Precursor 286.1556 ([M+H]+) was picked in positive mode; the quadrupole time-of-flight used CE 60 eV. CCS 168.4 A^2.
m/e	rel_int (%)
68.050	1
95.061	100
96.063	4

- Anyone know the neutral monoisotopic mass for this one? 285.1477
- Formula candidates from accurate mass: C11H22F3N3S (-1.2 ppm), C16H19N3O2 (+2.1 ppm), C14H24NO3P (-3.7 ppm), C8H24ClN7S (-6.7 ppm), C11H25FNO4P (-7.7 ppm); 21 CHNOPSFCl formulas within 10 ppm
- Anyone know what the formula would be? C16H19N3O2
- Structure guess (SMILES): Cn1cc(CN2CCC(C(=O)O)(c3ccccc3)C2)cn1
